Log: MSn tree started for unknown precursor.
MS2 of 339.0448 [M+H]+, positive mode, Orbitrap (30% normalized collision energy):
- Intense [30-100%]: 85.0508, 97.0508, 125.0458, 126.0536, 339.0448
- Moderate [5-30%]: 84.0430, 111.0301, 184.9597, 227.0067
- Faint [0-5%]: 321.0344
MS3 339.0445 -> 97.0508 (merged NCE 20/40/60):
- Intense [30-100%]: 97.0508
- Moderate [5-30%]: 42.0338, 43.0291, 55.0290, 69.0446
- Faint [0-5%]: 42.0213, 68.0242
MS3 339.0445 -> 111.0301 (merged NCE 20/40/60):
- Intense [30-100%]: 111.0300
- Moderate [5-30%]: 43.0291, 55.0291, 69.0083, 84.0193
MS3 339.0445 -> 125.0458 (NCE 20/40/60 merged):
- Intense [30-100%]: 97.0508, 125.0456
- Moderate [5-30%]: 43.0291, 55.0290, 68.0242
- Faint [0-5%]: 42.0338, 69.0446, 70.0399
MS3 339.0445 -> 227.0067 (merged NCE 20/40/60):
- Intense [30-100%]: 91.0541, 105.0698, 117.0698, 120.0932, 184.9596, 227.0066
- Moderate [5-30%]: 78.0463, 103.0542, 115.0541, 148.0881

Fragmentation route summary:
C13H16BrN4O2+ -(C10H11BrO2)-> C3H5N4+
C13H16BrN4O2+ -(C10H13BrO)-> C3H3N4O+
C13H16BrN4O2+ -(C9H11BrO)-> C4H5N4O+
C13H16BrN4O2+ -(C3H4N4O)-> C10H12BrO+
From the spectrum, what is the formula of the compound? C13H15BrN4O2
Structure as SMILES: c1(Br)cc(C(C)C)ccc1OCC(=O)Nc1ncn[nH]1
